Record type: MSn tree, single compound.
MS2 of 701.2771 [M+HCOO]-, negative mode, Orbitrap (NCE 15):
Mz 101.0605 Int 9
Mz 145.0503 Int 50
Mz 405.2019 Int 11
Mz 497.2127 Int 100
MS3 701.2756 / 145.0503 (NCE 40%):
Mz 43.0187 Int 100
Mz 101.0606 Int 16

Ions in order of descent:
C31H45N2O16-, minus C25H36N2O12 gives C6H9O4-
Give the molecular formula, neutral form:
C30H44N2O14
Q: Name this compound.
amyloid P-IN-1
Structure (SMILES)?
O=C(OCOC(=O)C1CCCN1C(=O)CCCCC(=O)N1CCCC1C(=O)OCOC(=O)OC1CCOCC1)OC1CCOCC1
